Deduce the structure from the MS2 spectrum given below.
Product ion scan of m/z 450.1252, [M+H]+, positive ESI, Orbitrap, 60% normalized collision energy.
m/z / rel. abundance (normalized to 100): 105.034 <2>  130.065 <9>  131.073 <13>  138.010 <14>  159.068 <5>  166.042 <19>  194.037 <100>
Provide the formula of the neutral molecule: C21H24ClN3O4S. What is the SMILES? N1(c2ccc(Cl)cc2)CC(NC(=O)c2ccc(S(=O)(=O)N(CC)CC)cc2)CC1=O.
